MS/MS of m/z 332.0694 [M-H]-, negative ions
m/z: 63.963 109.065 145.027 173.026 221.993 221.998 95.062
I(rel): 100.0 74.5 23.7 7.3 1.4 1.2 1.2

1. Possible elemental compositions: C14H18F2NO2PS (+0.9 ppm), C19H7N7 (+1.2 ppm), C13H14F3N3O2S (+2.4 ppm), C12H25Cl2NOS2 (+3.6 ppm), C13H20NO5PS (-9.9 ppm); 83 CHNOPSFCl formulas within 10 ppm
2. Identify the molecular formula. C13H14F3N3O2S
3. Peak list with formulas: 145.027 C7H4F3-, 63.963 O2S-
4. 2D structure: Cc1cc(NS(=O)(=O)Cc2ccccc2C(F)(F)F)n(C)n1
5. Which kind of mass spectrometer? Bruker timsTOF Pro 2
6. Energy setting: 40 eV
7. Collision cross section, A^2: 167.3
